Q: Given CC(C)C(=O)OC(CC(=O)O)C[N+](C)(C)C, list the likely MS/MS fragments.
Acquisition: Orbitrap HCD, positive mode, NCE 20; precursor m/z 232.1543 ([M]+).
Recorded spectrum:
| # | Mass | norm. int. |
| --- | --- | --- |
| 1 | 60.0807 | 13 |
| 2 | 85.0283 | 100 |
| 3 | 144.1020 | 3 |
| 4 | 173.0810 | 25 |
| 5 | 232.1547 | 39 |
